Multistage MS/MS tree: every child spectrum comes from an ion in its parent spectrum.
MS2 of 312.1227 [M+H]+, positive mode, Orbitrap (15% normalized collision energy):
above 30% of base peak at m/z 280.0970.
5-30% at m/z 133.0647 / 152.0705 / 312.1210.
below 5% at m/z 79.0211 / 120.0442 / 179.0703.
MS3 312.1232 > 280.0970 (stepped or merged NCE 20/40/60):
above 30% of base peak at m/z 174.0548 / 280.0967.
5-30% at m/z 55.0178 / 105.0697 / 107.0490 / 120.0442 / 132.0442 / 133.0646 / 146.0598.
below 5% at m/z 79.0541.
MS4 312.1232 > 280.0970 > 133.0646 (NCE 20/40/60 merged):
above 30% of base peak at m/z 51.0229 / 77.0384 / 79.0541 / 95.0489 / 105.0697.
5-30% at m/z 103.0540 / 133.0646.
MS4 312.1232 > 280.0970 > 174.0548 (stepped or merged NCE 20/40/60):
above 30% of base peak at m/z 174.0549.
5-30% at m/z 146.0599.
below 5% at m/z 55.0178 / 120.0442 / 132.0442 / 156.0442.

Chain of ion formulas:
C18H18NO4+ -(CH4O)-> C17H14NO3+ -(C8H5NO2)-> C9H9O+
C18H18NO4+ -(CH4O)-> C17H14NO3+ -(C7H6O)-> C10H8NO2+
FORMULA: C18H17NO4
SMILES: COC(=O)c1ccccc1NC(=O)C1COc2ccccc2C1
